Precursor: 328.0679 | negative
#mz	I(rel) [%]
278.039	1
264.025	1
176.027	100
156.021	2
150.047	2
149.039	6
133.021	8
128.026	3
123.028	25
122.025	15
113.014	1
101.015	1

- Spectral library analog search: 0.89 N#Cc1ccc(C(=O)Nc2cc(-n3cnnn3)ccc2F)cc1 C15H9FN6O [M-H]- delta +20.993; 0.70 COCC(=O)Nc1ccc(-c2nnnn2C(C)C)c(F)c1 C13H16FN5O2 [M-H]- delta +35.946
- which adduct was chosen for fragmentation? [M-H]-
- Formulas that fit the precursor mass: C9H11F4N5O4 (+1.4 ppm), C15H12FN5OS (+1.6 ppm), C9H15Cl2F2N7 (+5.4 ppm); 71 CHNOPSFCl formulas within 10 ppm
- From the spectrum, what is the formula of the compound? C15H12FN5OS
- Moieties: amide, benzene ring, thiophene, aryl fluoride
- What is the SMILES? O=C(Nc1cc(-n2cnnn2)ccc1F)c1sccc1C1CC1
- MS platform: Bruker timsTOF Pro 2
- Energy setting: 40 eV
- CCS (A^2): 177.0
